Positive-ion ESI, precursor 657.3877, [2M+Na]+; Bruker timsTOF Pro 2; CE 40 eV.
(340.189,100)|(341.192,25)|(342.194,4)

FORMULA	C19H27NO3
FRAGMENTS	340.189 C19H27NNaO3+
